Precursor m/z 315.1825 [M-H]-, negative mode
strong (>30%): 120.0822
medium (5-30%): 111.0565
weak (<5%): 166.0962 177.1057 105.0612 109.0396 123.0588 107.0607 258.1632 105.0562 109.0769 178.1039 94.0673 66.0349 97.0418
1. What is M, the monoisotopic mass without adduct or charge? 316.1899
2. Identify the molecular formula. C17H24N4O2
3. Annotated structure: c1(CC)cccc(NC(=O)CN2CCC3C(C2)NC(=O)N3C)c1
4. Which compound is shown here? 2-[(3aR,7aS)-1-methyl-2-oxo-octahydro-1H-imidazo[4,5-c]pyridin-5-yl]-N-(3-ethylphenyl)acetamide
5. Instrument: Bruker timsTOF Pro 2
6. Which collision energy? 40 eV
7. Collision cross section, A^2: 183.8
